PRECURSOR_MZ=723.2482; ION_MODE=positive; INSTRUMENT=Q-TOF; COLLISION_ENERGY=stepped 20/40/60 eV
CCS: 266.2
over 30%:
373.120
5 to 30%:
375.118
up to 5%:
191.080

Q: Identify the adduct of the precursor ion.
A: [2M+Na]+
Q: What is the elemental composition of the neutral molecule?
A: C17H22N2O4S
Q: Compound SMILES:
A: C1Cc2ccc(S(=O)(=O)CCC(=O)NC3CCCNC3=O)cc2C1
Q: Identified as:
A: 3-(2,3-dihydro-1H-indene-5-sulfonyl)-N-(2-oxopiperidin-3-yl)propanamide
